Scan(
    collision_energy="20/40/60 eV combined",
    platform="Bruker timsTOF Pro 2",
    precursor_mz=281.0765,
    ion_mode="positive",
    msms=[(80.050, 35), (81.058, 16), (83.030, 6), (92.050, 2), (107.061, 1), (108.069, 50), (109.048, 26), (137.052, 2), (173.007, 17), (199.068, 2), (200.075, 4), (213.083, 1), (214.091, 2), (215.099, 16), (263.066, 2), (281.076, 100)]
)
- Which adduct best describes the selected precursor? [M+H]+
- Elemental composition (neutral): C13H13FN2O2S
- Predicted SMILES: S(=O)(=O)(Nc1cc(C)ccn1)c1ccc(F)c(C)c1
